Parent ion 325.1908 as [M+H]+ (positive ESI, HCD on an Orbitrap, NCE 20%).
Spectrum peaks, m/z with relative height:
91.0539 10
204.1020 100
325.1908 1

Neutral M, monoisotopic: 324.1838
Formula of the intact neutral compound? C20H24N2O2
Which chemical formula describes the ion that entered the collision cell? C20H25N2O2+
What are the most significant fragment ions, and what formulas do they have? 204.1020 C12H14NO2+; 91.0539 C7H7+
Structure, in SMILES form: CN(Cc1ccccc1)C(=O)CCC(=O)N(C)Cc1ccccc1
Proposed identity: N,N'-dibenzyl-N,N'-dimethylbutanediamide
